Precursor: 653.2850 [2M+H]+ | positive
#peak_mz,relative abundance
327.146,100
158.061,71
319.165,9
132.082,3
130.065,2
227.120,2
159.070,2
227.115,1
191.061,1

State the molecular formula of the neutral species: C17H18N4O3. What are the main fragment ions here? 327.146 C17H19N4O3+; 158.061 C10H8NO+; 132.082 C9H10N+. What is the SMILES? c1ccc(C(=O)NC2COCC2Oc2cn[nH]c2)c2ccn(C)c12. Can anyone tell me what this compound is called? 1-methyl-N-[(3S,4S)-4-(1H-pyrazol-4-yloxy)oxolan-3-yl]-1H-indole-4-carboxamide. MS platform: Bruker timsTOF Pro 2. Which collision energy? 20/40/60 eV combined. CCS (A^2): 237.3.
